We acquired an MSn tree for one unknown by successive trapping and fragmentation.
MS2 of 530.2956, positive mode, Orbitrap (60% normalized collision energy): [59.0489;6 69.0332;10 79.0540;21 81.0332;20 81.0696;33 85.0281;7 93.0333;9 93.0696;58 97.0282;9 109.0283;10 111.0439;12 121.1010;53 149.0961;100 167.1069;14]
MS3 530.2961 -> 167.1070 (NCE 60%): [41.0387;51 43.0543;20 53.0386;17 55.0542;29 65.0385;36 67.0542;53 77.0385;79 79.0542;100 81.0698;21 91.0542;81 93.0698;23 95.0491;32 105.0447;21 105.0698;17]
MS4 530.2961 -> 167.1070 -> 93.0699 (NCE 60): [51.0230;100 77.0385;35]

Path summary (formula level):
C26H44NO10+ -(C16H29NO8)-> C10H15O2+ -(C3H6O2)-> C7H9+
Which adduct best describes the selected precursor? [M+NH4]+. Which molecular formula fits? C26H40O10. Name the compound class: Lipids and lipid-like molecules / Saccharolipids. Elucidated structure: CC(C)(O)C1CC=C(C(=O)OCC2OC(OC(=O)C3=CCC(C(C)(C)O)CC3)C(O)C(O)C2O)CC1. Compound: Cuniloside B. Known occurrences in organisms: Eucalyptus globulus, Eucalyptus polybractea, Eucalyptus froggattii, among others.
